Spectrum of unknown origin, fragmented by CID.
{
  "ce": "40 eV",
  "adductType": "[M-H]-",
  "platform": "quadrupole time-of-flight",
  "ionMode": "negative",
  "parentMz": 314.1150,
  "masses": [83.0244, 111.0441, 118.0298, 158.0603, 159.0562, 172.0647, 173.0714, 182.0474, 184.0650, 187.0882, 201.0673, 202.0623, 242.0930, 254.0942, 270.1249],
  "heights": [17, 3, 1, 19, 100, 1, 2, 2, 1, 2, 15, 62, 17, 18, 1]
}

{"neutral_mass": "315.1219", "precursor_ion": "C16H16N3O4-", "fragments": "254.0942 C14H12N3O2-, 242.0930 C13H12N3O2-, 202.0623 C10H8N3O2-, 159.0562 C9H7N2O-, 158.0603 C10H8NO-, 111.0441 C6H7O2-, 83.0244 C3H3N2O-", "neutral_losses": "C2H4O2 (acetic acid) to 254.0942", "formula": "C16H17N3O4", "rdbe": "10", "groups": "carboxylic acid, amide, benzene ring, imidazole", "smiles": "O=c1[nH]ccn1-c1cccc(C(=O)NC2(CC(=O)O)CCC2)c1"}
